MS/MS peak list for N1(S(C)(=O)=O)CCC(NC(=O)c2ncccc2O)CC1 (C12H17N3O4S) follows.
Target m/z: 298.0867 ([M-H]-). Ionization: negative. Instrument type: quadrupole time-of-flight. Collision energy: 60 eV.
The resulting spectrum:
  66.0362:5.7
  78.9726:3.8
  78.9881:2.1
  94.0305:100.0
  107.0368:2.6
  136.0401:6.5
  137.0355:19.8
  163.0508:23.5
Collision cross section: 165.6
